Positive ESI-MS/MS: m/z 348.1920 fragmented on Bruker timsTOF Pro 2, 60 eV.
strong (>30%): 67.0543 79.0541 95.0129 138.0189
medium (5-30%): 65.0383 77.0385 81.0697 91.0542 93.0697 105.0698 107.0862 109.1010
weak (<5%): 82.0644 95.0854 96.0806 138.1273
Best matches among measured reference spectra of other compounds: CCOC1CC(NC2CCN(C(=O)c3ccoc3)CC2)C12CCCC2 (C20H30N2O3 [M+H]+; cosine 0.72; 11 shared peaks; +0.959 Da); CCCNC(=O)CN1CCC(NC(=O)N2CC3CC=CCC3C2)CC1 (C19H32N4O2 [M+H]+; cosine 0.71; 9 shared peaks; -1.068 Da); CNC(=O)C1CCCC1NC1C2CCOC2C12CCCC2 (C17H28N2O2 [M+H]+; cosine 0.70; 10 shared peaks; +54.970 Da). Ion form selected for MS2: [M+H]+. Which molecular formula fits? C18H25N3O4. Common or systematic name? N2-{[1-({bicyclo[4.1.0]heptan-3-yl}methyl)-3-hydroxyazetidin-3-yl]methyl}furan-2,5-dicarboxamide. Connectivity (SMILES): C1(O)(CNC(=O)c2ccc(C(N)=O)o2)CN(CC2CCC3CC3C2)C1.
